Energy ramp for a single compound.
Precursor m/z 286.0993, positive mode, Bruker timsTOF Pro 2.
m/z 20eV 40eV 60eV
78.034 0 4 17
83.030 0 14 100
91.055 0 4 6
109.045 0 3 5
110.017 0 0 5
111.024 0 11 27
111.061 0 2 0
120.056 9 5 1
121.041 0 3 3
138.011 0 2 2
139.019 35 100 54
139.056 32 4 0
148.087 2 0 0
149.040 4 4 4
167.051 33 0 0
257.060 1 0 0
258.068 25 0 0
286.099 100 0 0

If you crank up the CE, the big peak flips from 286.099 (C15H13FN3O2+) to 83.030 (C5H4F+).
adduct	[M+H]+
fragments	258.068 C13H9FN3O2+, 139.056 C8H8FO+, 111.024 C6H4FO+, 83.030 C5H4F+
formula	C15H12FN3O2
smiles	c1(F)cccc(-c2nc(-c3ccccn3)no2)c1OCC
